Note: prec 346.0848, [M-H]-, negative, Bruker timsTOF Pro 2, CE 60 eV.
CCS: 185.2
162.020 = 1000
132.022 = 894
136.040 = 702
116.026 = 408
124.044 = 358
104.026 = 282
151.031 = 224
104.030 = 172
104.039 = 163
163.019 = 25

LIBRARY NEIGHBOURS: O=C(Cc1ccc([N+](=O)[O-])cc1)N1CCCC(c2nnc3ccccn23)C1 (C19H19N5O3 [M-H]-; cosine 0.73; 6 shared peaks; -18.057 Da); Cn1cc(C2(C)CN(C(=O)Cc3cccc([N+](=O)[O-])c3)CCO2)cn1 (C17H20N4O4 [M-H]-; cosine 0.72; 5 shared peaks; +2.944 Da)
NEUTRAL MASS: 347.0917
CANDIDATE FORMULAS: C16H14FN3O5 (+0.9 ppm), C11H17F4N3O3S (-1.7 ppm), C13H15F2N3O6 (-2.3 ppm), C12H21F3NO3PS (-3.2 ppm); 89 CHNOPSFCl formulas within 10 ppm
FORMULA: C16H14FN3O5
FRAGMENTS: 162.020 C8H4NO3-, 136.040 C7H6NO2-, 124.044 C6H5FN2-
SMILES: COC(=O)Nc1cc(NC(=O)Cc2ccc([N+](=O)[O-])cc2)ccc1F
